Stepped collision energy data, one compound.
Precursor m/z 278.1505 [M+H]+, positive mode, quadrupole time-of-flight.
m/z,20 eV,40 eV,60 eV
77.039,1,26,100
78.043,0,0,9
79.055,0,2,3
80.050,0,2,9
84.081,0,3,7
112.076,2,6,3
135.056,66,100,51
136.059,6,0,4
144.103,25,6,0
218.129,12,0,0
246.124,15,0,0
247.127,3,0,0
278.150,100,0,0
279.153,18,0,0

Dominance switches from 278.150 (C14H20N3O3+) to 77.039 (C6H5+) across the collision energy range.
Elemental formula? C14H19N3O3. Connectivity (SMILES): COC(=O)C1CCN(C(=O)c2cc(C3CC3)[nH]n2)CC1.
